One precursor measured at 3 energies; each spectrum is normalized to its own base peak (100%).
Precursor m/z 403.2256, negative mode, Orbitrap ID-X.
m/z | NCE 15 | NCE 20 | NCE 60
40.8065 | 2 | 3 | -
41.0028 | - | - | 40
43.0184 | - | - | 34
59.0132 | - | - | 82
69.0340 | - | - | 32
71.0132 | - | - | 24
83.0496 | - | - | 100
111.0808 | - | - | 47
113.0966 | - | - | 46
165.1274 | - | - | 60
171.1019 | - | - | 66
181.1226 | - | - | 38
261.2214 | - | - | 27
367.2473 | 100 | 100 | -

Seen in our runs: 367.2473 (C21H35O5-) tops the low-energy scan, 83.0496 (C5H7O-) tops the high-energy scan.
1. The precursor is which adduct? [M+Cl]-
2. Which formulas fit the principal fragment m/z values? 367.2473 C21H35O5-, 261.2214 C18H29O-, 181.1226 C11H17O2-, 171.1019 C9H15O3-, 165.1274 C11H17O-, 113.0966 C7H13O-, 111.0808 C7H11O-, 83.0496 C5H7O-
3. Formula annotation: C21H36O5
4. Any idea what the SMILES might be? CCCCCC(C)(O)C=CC1C(O)CC(O)C1CC=CCCCC(=O)O
5. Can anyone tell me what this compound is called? Carboprost
